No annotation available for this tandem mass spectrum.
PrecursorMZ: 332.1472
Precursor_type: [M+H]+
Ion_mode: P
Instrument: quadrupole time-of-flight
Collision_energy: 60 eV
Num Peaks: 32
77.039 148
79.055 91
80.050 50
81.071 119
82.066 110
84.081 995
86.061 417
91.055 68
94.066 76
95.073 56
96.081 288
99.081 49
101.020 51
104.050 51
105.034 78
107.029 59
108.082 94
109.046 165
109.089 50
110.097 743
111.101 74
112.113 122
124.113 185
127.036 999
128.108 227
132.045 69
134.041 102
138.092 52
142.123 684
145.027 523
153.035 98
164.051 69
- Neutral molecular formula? C16H20F3NO3
- Which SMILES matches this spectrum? CC1(C)CN(C(=O)COc2ccccc2C(F)(F)F)CCC1O
